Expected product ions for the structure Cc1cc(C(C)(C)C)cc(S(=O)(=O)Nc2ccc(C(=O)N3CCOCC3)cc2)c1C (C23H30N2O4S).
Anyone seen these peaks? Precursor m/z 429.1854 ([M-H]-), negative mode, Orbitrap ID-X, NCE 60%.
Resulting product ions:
204.0893	70
205.0972	100
207.0838	16
209.0632	39
252.1748	13
365.2224	30
413.1532	11
429.1847	66
